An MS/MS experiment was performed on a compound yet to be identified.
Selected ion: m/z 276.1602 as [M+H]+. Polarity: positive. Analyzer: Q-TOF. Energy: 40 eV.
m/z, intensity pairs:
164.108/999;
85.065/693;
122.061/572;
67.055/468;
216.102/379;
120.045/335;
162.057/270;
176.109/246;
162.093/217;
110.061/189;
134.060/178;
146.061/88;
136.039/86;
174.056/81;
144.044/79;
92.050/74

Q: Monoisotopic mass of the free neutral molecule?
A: 275.1521
Q: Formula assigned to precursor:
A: C16H22NO3+
Q: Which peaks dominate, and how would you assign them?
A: 216.102 C13H14NO2+; 164.108 C10H14NO+; 122.061 C7H8NO+; 85.065 C5H9O+; 67.055 C5H7+
Q: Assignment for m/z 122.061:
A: C7H8NO+
Q: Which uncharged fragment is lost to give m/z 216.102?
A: C3H8O
Q: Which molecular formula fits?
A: C16H21NO3
Q: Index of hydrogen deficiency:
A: 7
Q: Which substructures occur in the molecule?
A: amide; benzene ring
Q: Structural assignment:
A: CCC1CN(C(=O)C2CCCOC2)c2ccccc2O1
